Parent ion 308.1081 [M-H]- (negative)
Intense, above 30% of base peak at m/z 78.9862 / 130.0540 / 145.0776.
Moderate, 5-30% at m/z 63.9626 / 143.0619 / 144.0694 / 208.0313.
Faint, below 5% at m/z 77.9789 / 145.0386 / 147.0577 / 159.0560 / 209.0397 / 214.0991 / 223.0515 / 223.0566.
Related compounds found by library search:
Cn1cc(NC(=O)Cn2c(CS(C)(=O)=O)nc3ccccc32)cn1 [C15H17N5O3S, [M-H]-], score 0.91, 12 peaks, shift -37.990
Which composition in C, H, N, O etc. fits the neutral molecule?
C14H19N3O3S
Structure, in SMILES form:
CC(C)NC(=O)Cn1c(CS(C)(=O)=O)nc2ccccc21
What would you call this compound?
2-[2-(methanesulfonylmethyl)-1H-1,3-benzodiazol-1-yl]-N-(propan-2-yl)acetamide
Instrument:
Bruker timsTOF Pro 2
Energy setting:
40 eV
CCS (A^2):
169.5
